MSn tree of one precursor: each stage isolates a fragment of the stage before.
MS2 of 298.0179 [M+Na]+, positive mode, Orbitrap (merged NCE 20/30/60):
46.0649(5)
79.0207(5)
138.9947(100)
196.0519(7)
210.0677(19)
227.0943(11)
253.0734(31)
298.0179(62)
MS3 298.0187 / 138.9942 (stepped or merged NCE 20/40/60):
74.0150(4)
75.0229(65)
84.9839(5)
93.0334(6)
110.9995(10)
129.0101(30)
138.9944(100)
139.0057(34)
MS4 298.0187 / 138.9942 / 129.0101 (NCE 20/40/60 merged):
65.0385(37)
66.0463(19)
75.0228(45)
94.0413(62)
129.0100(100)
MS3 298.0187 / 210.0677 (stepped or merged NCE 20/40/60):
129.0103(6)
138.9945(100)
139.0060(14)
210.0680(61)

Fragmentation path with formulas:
C10H13NNaO4S2+, minus C8H8NaS gives C2H5NO4S+
formula	C10H13NO4S2
smiles	Cc1ccc(S(=O)(=O)N2CCCC2C(=O)O)s1
